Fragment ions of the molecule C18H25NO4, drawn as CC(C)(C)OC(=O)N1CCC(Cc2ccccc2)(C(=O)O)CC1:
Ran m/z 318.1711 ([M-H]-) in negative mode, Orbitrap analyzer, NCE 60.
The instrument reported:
tall: 57.0341 [C3H5O-], 73.0654 [C4H9O-], 218.1185 [C13H16NO2-]. medium: 172.0766 [C11H10NO-]. short: 41.9980 [CNO-], 41.0028 [C2HO-], 108.0453 [C6H6NO-], 91.0549 [C7H7-].
